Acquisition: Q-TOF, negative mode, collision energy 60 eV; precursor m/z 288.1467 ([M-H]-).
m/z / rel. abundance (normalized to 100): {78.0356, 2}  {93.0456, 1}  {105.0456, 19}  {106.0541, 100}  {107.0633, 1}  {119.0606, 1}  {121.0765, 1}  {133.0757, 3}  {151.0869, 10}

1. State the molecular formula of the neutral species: C14H19N5O2
2. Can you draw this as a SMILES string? Cn1nccc1C(=O)NCC1CCCOC1c1cn[nH]c1
